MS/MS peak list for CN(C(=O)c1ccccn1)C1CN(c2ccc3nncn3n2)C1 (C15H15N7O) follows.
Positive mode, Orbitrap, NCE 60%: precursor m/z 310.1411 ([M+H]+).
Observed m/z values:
56.0493 3 [C3H6N+]; 96.0441 41 [C5H6NO+]; 110.0598 4; 119.0602 14 [C7H7N2+]; 121.0507 100 [C5H5N4+]; 124.0391 14; 147.0552 20 [C8H7N2O+]; 148.0616 36 [C6H6N5+]; 149.0698 4; 161.0709 78 [C9H9N2O+]; 174.0782 14; 175.0867 6 [C10H11N2O+]
